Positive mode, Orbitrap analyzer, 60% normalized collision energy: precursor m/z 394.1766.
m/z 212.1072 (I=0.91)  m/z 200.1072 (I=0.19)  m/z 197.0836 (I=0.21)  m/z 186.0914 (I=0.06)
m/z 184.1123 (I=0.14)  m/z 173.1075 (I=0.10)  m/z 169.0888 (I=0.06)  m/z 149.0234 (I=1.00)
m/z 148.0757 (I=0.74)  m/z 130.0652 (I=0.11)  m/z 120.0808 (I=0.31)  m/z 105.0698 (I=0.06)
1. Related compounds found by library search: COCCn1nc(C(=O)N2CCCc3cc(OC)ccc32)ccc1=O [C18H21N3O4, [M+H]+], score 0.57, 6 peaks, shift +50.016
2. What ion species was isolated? [M+H]+
3. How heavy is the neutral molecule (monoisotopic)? 393.1689
4. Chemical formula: C22H23N3O4
5. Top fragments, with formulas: 212.1072 C14H14NO+; 149.0234 C8H5O3+; 148.0757 C9H10NO+
6. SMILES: Cc1ccc2c(c1)C(=O)NC1(CCN(C(=O)c3ccc4c(c3)OCO4)CC1)N2C
